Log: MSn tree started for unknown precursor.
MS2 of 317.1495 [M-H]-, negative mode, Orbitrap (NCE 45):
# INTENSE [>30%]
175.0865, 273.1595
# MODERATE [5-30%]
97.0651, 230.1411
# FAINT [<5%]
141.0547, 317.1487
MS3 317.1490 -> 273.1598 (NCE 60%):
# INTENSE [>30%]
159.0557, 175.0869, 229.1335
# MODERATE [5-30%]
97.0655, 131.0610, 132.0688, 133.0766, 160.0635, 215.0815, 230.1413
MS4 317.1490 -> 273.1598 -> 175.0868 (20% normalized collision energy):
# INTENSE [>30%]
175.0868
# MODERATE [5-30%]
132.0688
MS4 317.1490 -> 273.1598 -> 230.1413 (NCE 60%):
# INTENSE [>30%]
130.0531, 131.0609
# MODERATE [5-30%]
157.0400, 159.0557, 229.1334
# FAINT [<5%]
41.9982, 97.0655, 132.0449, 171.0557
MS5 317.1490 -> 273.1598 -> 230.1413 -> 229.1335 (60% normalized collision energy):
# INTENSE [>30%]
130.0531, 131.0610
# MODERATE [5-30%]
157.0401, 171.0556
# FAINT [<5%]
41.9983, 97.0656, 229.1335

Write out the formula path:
C17H21N2O4- -(CO2)-> C16H21N2O2- -(C6H10O)-> C10H11N2O-
C17H21N2O4- -(CO2)-> C16H21N2O2- -(C2H3O)-> C14H18N2O- -(H)-> C14H17N2O-
Formula	C17H22N2O4
Smiles	c1(NC(=O)CC(C)(C)CC(=O)O)ccc2c(c1)CCN2C(C)=O
Name	5-[(1-acetyl-2,3-dihydro-1H-indol-5-yl)amino]-3,3-dimethyl-5-oxopentanoic acid
